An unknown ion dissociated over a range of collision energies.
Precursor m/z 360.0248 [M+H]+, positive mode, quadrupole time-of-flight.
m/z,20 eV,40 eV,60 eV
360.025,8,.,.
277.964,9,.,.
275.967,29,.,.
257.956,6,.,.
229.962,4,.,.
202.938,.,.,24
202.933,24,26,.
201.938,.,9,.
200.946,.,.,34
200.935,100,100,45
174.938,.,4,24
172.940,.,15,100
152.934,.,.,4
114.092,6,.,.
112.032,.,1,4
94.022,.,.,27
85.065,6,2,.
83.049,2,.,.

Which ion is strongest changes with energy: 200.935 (C7H3BrFO+) at the low end, 172.940 (C6H3BrF+) at the high end.
MolecularFormula: C14H15BrFNO4
Predicted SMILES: O=C(O)CN(C(=O)c1cc(F)ccc1Br)C1CCOCC1
